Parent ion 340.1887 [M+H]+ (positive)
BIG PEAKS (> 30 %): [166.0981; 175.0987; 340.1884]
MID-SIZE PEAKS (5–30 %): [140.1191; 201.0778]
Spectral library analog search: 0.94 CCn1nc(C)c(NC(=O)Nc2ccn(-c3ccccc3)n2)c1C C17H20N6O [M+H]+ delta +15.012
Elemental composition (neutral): C17H21N7O
Tentative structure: CCCc1cc(NC(=O)Nc2ccn(Cc3ccncc3)n2)n(C)n1
MS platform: Bruker timsTOF Pro 2
CE: 20 eV
CCS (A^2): 182.6
